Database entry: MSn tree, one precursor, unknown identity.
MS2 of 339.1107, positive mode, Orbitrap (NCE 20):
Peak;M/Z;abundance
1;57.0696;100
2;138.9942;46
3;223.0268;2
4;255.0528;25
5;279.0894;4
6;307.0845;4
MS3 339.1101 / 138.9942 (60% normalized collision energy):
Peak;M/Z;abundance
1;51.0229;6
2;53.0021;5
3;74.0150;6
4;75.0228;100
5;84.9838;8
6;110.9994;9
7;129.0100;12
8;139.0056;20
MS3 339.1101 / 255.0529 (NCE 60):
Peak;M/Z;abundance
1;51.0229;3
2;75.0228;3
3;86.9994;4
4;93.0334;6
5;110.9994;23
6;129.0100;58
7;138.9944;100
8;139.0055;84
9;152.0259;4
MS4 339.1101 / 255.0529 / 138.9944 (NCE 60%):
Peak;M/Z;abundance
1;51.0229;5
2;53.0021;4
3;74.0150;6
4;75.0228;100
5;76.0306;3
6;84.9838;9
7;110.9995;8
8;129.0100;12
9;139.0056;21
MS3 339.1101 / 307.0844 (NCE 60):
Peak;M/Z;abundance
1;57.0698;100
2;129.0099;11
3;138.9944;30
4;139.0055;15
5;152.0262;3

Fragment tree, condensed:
C16H20ClN2O4+, minus C9H16N2O3 gives C7H4ClO+
C16H20ClN2O4+, minus C5H8O gives C11H12ClN2O3+, minus C4H8N2O2 gives C7H4ClO+
C16H20ClN2O4+, minus CH4O gives C15H16ClN2O3+
Question: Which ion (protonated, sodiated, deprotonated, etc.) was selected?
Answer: [M+H]+
Question: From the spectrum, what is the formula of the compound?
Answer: C16H19ClN2O4
Question: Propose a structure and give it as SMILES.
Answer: O(C)C(=O)C1=NN(C(=O)c2cccc(Cl)c2)C(O)(C(C)(C)C)C1
